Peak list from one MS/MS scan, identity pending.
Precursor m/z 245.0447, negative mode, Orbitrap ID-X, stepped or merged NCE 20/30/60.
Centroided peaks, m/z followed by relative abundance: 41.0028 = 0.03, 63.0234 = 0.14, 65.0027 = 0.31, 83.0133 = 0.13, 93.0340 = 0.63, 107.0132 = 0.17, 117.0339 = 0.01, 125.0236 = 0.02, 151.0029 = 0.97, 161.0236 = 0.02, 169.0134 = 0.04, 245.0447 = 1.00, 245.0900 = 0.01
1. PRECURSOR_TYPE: [M-H]-
2. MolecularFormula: C13H10O5
3. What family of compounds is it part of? Benzene and substituted derivatives
4. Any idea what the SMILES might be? C(=O)(c1ccc(O)cc1)c1c(O)cc(O)cc1O
5. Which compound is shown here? iriflophenone
